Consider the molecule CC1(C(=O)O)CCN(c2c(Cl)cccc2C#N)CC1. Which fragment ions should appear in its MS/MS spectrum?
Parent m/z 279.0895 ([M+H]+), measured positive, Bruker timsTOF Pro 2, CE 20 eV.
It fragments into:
# S above 30% of base peak
233.0847 [C13H14ClN2+], 279.0903 [C14H16ClN2O2+]
# M 5-30%
140.0268 [C7H7ClN+], 165.0222 [C8H6ClN2+], 261.0797 [C14H14ClN2O+]
# W below 5%
216.0585 [C13H11ClN+]
